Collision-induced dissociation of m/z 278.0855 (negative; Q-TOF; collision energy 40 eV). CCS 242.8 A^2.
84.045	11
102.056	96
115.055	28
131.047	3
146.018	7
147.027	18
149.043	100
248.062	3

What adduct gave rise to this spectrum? [M-H]-. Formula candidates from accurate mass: C12H19F2NS2 (+0.3 ppm), C14H17NO3S (-0.5 ppm), C6H16ClF2N5O3 (+6.5 ppm); 25 CHNOPSFCl formulas within 10 ppm. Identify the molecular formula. C14H17NO3S. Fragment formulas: 149.043 C9H9S-; 147.027 C9H7S-; 146.018 C9H6S-; 115.055 C9H7-; 102.056 C4H8NO2-; 84.045 C4H6NO-. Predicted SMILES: c1cccc2c1C(C(=O)NCCCC(=O)O)SCC2.
